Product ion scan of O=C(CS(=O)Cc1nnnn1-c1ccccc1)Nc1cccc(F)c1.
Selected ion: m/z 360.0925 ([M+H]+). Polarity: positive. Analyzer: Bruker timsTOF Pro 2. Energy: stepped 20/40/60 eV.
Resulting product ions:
207.0344 : 100
131.0612 : 77
117.0581 : 74
150.0358 : 72 [C8H5FNO+]
77.0388 : 51 [C6H5+]
177.0780 : 51
104.0501 : 38
161.0175 : 35
CCS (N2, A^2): 178.6
